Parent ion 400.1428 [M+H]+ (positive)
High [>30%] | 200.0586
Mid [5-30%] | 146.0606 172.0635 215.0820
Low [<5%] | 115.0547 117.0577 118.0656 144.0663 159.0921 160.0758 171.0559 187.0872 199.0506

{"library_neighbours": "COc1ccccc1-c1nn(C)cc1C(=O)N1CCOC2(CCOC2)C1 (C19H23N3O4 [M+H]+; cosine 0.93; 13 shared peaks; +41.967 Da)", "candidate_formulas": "C14H22ClN9OS (-0.3 ppm), C21H22ClN3O3 (+1.4 ppm), C17H18ClN9O (+8.1 ppm); 135 CHNOPSFCl formulas within 10 ppm", "formula": "C21H22ClN3O3", "fragments": "215.0820 C12H11N2O2+, 199.0506 C11H7N2O2+, 187.0872 C11H11N2O+, 146.0606 C9H8NO+, 118.0656 C8H8N+", "smiles": "COc1ccccc1-c1nn(C)cc1C(=O)NCC(OC)c1ccccc1Cl", "name": "N-[2-(2-chlorophenyl)-2-methoxyethyl]-3-(2-methoxyphenyl)-1-methyl-1H-pyrazole-4-carboxamide", "instrument": "Bruker timsTOF Pro 2", "collision_energy": "60 eV", "ccs": "192.9"}
